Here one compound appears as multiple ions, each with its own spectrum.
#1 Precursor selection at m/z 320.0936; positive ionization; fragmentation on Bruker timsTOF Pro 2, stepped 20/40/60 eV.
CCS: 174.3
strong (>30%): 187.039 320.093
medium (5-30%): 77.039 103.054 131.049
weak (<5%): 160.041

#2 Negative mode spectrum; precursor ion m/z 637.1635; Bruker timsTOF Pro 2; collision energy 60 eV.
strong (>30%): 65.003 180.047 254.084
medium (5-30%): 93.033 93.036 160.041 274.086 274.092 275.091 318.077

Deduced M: 319.0863 from 320.0936 as [M+H]+, 319.0854 from 637.1635 as [2M-H]-.
- what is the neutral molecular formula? C16H14FNO5
- Which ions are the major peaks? from the [M+H]+ precursor, 187.039 C11H7O3+, 160.041 C6H7FNO3+, 131.049 C9H7O+, 77.039 C6H5+
- Can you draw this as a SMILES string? O=C(c1ccc(Oc2ccccc2)o1)N1CCC(F)(C(=O)O)C1
